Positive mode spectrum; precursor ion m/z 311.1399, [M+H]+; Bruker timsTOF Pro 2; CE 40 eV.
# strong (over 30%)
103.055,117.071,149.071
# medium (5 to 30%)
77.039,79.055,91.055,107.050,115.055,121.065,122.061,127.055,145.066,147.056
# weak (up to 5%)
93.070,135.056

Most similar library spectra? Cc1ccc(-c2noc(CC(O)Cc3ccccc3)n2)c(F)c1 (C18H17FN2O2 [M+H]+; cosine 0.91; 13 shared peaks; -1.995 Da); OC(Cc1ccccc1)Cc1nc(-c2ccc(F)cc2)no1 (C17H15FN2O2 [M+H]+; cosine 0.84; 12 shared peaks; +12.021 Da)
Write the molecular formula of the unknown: C18H18N2O3
Give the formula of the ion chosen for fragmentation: C18H19N2O3+
Which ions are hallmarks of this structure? 91.055 = benzyl/tropylium, 77.039 = phenyl
Connectivity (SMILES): Cc1cc(-c2noc(CC(O)Cc3ccccc3)n2)ccc1O
